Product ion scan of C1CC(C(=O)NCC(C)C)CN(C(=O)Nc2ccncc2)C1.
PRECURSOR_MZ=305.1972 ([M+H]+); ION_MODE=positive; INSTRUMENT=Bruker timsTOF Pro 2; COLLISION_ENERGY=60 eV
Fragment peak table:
s (> 30 %): 121.0402. m (5–30 %): 84.0816,93.0456. w (≤ 5 %): 78.0345,112.0763,156.1391.
CCS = 178.6
